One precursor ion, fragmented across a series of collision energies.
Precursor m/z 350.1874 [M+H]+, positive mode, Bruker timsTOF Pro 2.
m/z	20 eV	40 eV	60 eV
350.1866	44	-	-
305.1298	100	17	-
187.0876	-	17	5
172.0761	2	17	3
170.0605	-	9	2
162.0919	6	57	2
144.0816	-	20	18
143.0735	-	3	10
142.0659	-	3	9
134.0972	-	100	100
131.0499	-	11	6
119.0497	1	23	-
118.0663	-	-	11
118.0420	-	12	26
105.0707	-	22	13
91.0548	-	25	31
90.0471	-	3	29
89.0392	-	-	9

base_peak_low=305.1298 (C19H17N2O2+); base_peak_high=134.0972 (C9H12N+)
{"fragments": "305.1298 C19H17N2O2+, 187.0876 C11H11N2O+, 172.0761 C11H10NO+, 162.0919 C10H12NO+, 144.0816 C10H10N+, 143.0735 C10H9N+, 134.0972 C9H12N+, 131.0499 C9H7O+", "formula": "C21H23N3O2", "smiles": "CN(C)C(=O)c1ccc(CNC(=O)c2cccc(N3CC=CC3)c2)cc1", "name": "3-(2,5-dihydro-1H-pyrrol-1-yl)-N-{[4-(dimethylcarbamoyl)phenyl]methyl}benzamide"}
